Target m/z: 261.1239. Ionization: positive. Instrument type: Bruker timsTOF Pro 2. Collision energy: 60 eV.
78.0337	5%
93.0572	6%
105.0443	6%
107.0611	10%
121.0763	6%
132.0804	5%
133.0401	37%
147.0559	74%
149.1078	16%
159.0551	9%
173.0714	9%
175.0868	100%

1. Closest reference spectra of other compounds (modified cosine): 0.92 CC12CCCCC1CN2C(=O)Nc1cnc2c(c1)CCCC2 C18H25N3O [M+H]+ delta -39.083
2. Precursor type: [M+H]+
3. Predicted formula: C14H16N2O3
4. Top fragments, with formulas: 175.0868 C10H11N2O+; 149.1078 C9H13N2+; 147.0559 C8H7N2O+; 133.0401 C7H5N2O+; 107.0611 C6H7N2+
5. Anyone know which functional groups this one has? carboxylic acid; amide; pyridine
6. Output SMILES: C(=O)(O)C1(C(=O)Nc2cnc3c(c2)CCCC3)CC1
7. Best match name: 1-[(5,6,7,8-tetrahydroquinolin-3-yl)carbamoyl]cyclopropane-1-carboxylic acid
